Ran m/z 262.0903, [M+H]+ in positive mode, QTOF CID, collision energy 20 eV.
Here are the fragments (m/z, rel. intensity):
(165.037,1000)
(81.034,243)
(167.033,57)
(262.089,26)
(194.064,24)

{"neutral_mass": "261.0823", "precursor_ion": "C14H16NO2S+", "fragments": "165.037 C9H9OS+; 81.034 C5H5O+", "formula": "C14H15NO2S", "rdbe": "8", "groups": "amide; furan; thiophene", "smiles": "O=C(NCc1ccco1)c1cc2c(s1)CCCC2"}
